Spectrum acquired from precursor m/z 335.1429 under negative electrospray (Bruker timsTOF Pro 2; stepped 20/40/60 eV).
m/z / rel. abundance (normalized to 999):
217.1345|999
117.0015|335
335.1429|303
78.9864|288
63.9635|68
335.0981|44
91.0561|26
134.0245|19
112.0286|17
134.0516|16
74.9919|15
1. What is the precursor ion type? [M-H]-
2. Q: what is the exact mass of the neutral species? 336.1508
3. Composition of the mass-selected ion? C17H23N2O3S-
4. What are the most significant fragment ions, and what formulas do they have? 217.1345 C13H17N2O-, 117.0015 C4H5O2S-, 78.9864 CH3O2S-, 63.9635 O2S-
5. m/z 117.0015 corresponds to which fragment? C4H5O2S-
6. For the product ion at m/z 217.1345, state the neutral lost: C4H6O2S
7. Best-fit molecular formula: C17H24N2O3S
8. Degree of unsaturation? 7
9. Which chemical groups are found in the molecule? urea; benzene ring; piperidine
10. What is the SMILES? O=C(NC1CCS(=O)(=O)C1)N1CCCCC1Cc1ccccc1
11. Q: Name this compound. 2-benzyl-N-(1,1-dioxo-1lambda6-thiolan-3-yl)piperidine-1-carboxamide
